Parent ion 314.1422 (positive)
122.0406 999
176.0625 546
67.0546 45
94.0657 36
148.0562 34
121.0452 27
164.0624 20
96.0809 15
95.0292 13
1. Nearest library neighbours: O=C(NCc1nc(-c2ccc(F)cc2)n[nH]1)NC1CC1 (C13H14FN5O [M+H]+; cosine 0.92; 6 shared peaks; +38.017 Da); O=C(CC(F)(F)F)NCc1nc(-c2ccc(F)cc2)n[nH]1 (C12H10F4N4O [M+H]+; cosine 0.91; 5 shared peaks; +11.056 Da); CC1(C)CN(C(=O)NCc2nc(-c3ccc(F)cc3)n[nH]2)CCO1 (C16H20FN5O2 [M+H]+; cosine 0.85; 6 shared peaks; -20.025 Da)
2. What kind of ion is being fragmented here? [M+H]+
3. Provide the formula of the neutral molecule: C16H16FN5O
4. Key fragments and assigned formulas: 176.0625 C9H7FN3+; 67.0546 C5H7+
5. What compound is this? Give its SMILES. C1CCC(C#N)(C(=O)NCc2nc(-c3ccc(F)cc3)n[nH]2)C1
6. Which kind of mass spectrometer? Bruker timsTOF Pro 2
7. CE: 40 eV
8. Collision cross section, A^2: 178.9
